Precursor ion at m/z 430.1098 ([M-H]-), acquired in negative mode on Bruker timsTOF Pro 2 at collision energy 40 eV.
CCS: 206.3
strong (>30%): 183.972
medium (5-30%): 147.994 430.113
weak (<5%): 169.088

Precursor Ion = C22H22Cl2N3O2-
Formula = C22H23Cl2N3O2
Groups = amide; tertiary amine; benzene ring; indole; aryl chloride
Name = N-[(4-benzyl-1,4-oxazepan-2-yl)methyl]-3,5-dichloro-1H-indole-2-carboxamide
Smiles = O=C(NCC1CN(Cc2ccccc2)CCCO1)c1[nH]c2ccc(Cl)cc2c1Cl
